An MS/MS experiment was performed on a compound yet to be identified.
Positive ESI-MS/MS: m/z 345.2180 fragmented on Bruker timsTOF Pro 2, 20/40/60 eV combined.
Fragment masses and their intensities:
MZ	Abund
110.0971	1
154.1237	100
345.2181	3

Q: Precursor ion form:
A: [M+H]+
Q: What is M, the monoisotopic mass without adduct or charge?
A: 344.2100
Q: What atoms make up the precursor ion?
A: C20H29N2O3+
Q: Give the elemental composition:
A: C20H28N2O3
Q: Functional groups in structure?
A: amide; tertiary amine; benzene ring; morpholine
Q: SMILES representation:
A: O=C(N1CCOC(c2ccccc2)C1)C1(N2CCOCC2)CCCC1
